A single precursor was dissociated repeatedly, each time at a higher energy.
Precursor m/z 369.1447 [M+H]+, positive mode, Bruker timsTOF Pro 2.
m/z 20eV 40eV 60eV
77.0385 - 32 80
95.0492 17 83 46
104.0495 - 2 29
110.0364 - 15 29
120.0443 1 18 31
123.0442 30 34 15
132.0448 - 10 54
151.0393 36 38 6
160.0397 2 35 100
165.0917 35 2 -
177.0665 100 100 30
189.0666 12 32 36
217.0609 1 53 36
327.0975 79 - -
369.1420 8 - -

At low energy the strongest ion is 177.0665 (C9H9N2O2+), but at high energy 160.0397 (C9H6NO2+) outgrows it.
{"fragments": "327.0975 C17H15N2O5+, 217.0609 C11H9N2O3+, 189.0666 C10H9N2O2+, 177.0665 C9H9N2O2+, 165.0917 C10H13O2+, 160.0397 C9H6NO2+, 151.0393 C8H7O3+, 132.0448 C8H6NO+", "formula": "C20H20N2O5", "smiles": "CCCOc1ccccc1OCC(=O)Nc1ccc2c(c1)C(=O)N(C)C2=O"}
